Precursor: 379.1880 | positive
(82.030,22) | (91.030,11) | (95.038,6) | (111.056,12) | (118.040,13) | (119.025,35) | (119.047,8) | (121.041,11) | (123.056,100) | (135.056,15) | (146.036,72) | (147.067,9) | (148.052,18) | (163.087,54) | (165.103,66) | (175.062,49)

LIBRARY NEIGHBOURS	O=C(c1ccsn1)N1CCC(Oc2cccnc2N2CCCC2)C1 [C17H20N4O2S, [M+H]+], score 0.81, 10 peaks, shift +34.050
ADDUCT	[M+H]+
CANDIDATE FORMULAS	C14H27ClF4N4O (-0.6 ppm), C20H22N6O2 (+0.8 ppm), C19H26N2O6 (+4.3 ppm), C12H29ClF2N6OS (+7.2 ppm); 82 CHNOPSFCl formulas within 10 ppm
FORMULA	C20H22N6O2
FRAGMENTS	175.062 C8H7N4O+, 165.103 C9H13N2O+, 163.087 C9H11N2O+, 148.052 C7H6N3O+, 146.036 C7H4N3O+, 123.056 C6H7N2O+, 119.025 C6H3N2O+, 82.030 C4H4NO+
SMILES	O=C(c1ccc2nncn2c1)N1CCC(Oc2cccnc2N2CCCC2)C1
INSTRUMENT	Bruker timsTOF Pro 2
COLLISION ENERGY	60 eV
CCS	190.2
